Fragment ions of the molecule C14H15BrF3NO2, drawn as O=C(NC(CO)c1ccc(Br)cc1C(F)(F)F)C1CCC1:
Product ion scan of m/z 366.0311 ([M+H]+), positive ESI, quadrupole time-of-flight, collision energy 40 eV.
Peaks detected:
167.054:100 225.966:48 265.978:28 148.057:27 245.972:21 83.051:9 147.048:4
CCS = 172.6
